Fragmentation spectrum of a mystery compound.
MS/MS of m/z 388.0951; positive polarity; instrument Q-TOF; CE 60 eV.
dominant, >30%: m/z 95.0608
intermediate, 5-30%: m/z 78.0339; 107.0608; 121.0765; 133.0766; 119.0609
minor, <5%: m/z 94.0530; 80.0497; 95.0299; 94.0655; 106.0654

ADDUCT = [M+H]+
NEUTRAL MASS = 387.0864
PRECURSOR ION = C16H17F3N3O3S+
FRAGMENTS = 133.0766 C8H9N2+, 121.0765 C7H9N2+, 107.0608 C6H7N2+, 95.0608 C5H7N2+, 78.0339 C5H4N+
FORMULA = C16H16F3N3O3S
RDBE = 9
GROUPS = aniline nitrogen; sulfonamide; benzene ring; pyridine; piperazine; trifluoromethyl
SMILES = O=S(=O)(c1ccccc1OC(F)(F)F)N1CCN(c2ccccn2)CC1
NAME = 1-(pyridin-2-yl)-4-[2-(trifluoromethoxy)benzenesulfonyl]piperazine
